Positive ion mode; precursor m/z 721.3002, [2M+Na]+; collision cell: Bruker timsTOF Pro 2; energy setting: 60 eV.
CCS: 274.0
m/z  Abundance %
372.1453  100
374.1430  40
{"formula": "C18H24ClN3O2"}
